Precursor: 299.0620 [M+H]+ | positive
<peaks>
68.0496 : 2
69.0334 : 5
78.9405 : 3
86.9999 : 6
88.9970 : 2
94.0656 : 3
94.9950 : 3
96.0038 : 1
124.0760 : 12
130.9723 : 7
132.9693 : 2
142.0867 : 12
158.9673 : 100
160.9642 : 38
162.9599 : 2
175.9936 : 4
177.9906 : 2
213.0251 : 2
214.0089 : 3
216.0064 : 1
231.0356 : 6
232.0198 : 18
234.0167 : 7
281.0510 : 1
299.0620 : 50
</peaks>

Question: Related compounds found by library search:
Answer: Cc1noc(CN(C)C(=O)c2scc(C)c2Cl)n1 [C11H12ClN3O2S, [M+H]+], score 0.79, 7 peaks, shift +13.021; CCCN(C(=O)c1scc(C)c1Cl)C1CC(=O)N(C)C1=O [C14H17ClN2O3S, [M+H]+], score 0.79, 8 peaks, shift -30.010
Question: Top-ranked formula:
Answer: C13H15ClN2O2S
Question: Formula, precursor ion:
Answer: C13H16ClN2O2S+
Question: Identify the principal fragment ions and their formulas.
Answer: 231.0356 C9H12ClN2OS+; 158.9673 C6H4ClOS+; 130.9723 C5H4ClS+; 124.0760 C7H10NO+; 69.0334 C4H5O+
Question: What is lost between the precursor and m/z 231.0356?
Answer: C4H4O
Question: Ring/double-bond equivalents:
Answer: 7
Question: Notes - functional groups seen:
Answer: amide; thiophene; aryl chloride
Question: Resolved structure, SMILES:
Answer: c1(Cl)c(C)csc1C(=O)N1CC(NC(=O)C2CC2)C1
Question: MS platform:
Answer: Bruker timsTOF Pro 2
Question: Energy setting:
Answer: stepped 20/40/60 eV
Question: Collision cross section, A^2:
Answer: 166.3
